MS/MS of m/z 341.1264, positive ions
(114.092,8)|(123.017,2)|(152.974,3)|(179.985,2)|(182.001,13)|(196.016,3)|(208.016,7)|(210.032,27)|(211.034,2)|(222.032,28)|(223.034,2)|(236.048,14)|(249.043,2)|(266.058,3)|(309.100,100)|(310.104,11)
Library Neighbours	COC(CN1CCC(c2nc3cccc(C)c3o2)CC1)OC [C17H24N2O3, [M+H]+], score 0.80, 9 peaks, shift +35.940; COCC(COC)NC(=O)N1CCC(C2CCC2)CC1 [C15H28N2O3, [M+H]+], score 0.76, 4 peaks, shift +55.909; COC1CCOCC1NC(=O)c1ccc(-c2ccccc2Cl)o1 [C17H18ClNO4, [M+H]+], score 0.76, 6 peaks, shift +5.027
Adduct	[M+H]+
Neutral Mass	340.1181
Formula	C12H19F3N4O2S
Fragments	309.100 C11H16F3N4OS+; 236.048 C8H9F3N3S+; 222.032 C7H7F3N3S+; 210.032 C8H8N3O2S+; 196.016 C5H5F3N3S+; 182.001 C4H3F3N3S+; 152.974 C3F3N2S+; 114.092 C6H12NO+
Smiles	N1(CC(OC)OC)CCCN(c2nnc(C(F)(F)F)s2)CC1
Instrument	Bruker timsTOF Pro 2
Collision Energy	20/40/60 eV combined
Ccs	166.6
